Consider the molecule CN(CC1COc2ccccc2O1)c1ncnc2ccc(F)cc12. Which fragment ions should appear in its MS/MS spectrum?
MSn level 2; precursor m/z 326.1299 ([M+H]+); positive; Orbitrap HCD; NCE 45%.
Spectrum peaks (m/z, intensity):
326.130	12	C18H17FN3O2+
218.109	100	C12H13FN3+
202.077	4	C11H9FN3+
190.078	8	C10H9FN3+
178.078	13	C9H9FN3+
177.082	10
176.062	30	C9H7FN3+
149.051	4	C8H6FN2+
